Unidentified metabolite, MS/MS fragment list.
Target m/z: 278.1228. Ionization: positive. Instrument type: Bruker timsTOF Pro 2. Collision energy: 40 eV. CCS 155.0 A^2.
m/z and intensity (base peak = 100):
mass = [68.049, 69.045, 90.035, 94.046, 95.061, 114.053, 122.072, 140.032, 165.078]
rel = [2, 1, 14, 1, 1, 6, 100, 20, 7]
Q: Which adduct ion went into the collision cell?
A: [M+H]+
Q: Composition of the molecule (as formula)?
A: C10H14F3N5O
Q: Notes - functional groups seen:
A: urea, trifluoromethyl
Q: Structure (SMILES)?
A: CN(CC(F)(F)F)C(=O)NC1CCCn2ncnc21
